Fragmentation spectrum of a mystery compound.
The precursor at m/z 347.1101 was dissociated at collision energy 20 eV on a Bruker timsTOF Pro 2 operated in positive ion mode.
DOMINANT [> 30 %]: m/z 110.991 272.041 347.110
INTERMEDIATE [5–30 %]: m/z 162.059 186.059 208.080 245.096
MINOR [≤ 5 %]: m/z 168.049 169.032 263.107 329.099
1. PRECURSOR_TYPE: [M+H]+
2. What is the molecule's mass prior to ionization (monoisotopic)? 346.1021
3. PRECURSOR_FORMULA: C14H23N2O4S2+
4. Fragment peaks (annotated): 272.041 C11H14NO3S2+; 162.059 C6H12NO2S+; 110.991 C5H3OS+
5. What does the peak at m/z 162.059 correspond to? C6H12NO2S+
6. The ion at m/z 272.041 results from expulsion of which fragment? C3H9NO
7. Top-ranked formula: C14H22N2O4S2
8. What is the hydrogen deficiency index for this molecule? 5
9. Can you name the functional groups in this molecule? amide; alcohol; sulfonamide; piperidine; thiophene
10. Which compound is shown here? N-(2-hydroxypropyl)-1-[1-(thiophene-2-carbonyl)piperidin-3-yl]methanesulfonamide
11. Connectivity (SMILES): CC(O)CNS(=O)(=O)CC1CCCN(C(=O)c2cccs2)C1
